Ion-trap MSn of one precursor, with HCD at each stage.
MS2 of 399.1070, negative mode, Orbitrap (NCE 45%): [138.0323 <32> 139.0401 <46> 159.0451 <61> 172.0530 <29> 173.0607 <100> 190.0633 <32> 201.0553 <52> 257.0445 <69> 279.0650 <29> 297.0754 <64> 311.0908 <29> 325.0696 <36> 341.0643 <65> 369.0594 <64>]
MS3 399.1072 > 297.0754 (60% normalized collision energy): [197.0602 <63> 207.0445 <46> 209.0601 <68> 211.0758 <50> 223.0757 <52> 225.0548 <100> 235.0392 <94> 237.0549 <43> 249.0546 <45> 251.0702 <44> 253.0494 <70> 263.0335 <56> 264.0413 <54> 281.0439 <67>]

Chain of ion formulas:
C21H19O8- -(C4H6O3)-> C17H13O5-
Question: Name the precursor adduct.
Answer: [M-H]-
Question: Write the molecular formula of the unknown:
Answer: C21H20O8
Question: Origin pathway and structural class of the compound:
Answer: Shikimates and Phenylpropanoids / Lignans
Question: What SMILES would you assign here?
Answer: COc1cc(C2c3cc4c(c(O)c3CC3COC(=O)C32)OCO4)cc(OC)c1O
Question: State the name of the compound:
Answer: 4-hydroxy-9-(4-hydroxy-3,5-dimethoxy-phenyl)-5a,6,8a,9-tetrahydro-5H-isobenzofuro[6,5-f][1,3]benzodioxol-8-one
